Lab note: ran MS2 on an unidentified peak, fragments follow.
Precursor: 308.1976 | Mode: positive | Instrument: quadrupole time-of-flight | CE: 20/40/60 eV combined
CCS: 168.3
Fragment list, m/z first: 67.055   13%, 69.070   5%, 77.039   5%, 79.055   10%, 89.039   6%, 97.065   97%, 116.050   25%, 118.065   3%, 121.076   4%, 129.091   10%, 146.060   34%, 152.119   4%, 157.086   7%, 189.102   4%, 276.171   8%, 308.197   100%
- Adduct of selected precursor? [M+H]+
- Theoretical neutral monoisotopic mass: 307.1896
- Any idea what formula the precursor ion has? C16H26N3O3+
- Fragmentation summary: 146.060 C9H8NO+, 116.050 C8H6N+, 97.065 C6H9O+
- Propose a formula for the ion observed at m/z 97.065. C6H9O+
- Neutral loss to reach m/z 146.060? C7H18N2O2
- Elemental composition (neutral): C16H25N3O3
- Rings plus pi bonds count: 6
- Identify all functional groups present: amide; methoxy; piperidine; imidazole
- 2D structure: COCC1(C(=O)N2CCC(c3ncc[nH]3)CC2)CCOCC1
